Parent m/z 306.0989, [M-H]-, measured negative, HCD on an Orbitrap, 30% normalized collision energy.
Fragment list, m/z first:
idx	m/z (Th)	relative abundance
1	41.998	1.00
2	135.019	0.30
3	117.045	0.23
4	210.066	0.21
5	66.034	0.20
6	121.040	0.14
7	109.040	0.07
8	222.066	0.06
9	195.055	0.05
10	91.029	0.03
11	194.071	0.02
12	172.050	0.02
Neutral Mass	307.1069
Candidate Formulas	C7H19ClFN5O5 (+1.0 ppm), C12H18FNO7 (-1.8 ppm), C16H13N5O2 (-2.4 ppm), C13H19F2NO3S (+2.6 ppm), C10H18ClF4N3O (-4.2 ppm); 18 CHNOPSFCl formulas within 5 ppm
Formula	C16H13N5O2
Precursor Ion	C16H12N5O2-
Groups	amide; nitrile; benzene ring
Smiles	c1cc(C#N)cc(NC(=O)c2cccn2Cc2noc(C)n2)c1
Name	N-(3-cyanophenyl)-1-[(5-methyl-1,2,4-oxadiazol-3-yl)methyl]-1H-pyrrole-2-carboxamide
